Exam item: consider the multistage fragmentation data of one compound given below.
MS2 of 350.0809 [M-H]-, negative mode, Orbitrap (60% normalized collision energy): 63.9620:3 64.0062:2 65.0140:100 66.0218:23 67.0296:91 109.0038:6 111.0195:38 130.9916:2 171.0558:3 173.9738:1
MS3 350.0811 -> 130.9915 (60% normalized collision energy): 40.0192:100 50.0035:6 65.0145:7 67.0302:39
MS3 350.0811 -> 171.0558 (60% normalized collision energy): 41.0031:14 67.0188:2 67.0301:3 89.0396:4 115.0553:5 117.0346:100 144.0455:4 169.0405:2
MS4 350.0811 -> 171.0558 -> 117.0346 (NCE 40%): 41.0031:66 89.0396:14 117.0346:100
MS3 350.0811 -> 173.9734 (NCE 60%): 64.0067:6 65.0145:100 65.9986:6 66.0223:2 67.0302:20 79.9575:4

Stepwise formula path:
C15H16N3O5S- -(C12H13NO3)-> C3H3N2O2S-
C15H16N3O5S- -(C11H14NO)-> C4H2N2O4S-
- Anyone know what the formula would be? C15H17N3O5S
- What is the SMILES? COc1ccccc1CN(C1CC1)S(=O)(=O)c1[nH]ncc1C(=O)O
